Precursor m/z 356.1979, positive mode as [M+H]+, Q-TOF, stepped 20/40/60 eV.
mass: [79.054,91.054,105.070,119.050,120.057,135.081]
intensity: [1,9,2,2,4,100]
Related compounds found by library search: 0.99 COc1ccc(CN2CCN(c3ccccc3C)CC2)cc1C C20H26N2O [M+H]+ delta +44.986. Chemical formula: C20H25N3O3. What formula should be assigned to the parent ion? C20H26N3O3+. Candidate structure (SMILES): COc1ccc(CN(C)CC(=O)Nc2ccc(NC(C)=O)cc2)cc1C.
